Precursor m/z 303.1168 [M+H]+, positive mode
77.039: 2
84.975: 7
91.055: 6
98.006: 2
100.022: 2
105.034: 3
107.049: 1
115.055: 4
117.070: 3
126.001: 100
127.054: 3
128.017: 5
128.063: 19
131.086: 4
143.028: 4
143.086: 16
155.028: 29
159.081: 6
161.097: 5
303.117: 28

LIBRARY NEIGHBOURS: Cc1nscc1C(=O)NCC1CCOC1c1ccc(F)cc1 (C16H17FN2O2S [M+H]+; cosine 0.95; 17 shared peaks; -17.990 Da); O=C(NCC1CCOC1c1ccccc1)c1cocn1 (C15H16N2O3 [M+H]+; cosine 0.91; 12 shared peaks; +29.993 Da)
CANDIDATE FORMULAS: C16H18N2O2S (+2.1 ppm), C18H19ClO2 (+7.2 ppm), C16H15FN2O3 (+9.4 ppm); 49 CHNOPSFCl formulas within 10 ppm
FORMULA: C16H18N2O2S
FRAGMENTS: 161.097 C11H13O+, 159.081 C11H11O+, 155.028 C6H7N2OS+, 143.086 C11H11+, 128.063 C10H8+, 128.017 C5H6NOS+, 126.001 C5H4NOS+, 91.055 C7H7+
DIAGNOSTIC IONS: 91.055 = benzyl/tropylium
NAME: 3-methyl-N-{[(2S,3R)-2-phenyloxolan-3-yl]methyl}-1,2-thiazole-4-carboxamide
SMILES: Cc1nscc1C(=O)NCC1CCOC1c1ccccc1
INSTRUMENT: Bruker timsTOF Pro 2
COLLISION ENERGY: stepped 20/40/60 eV
CCS: 169.8
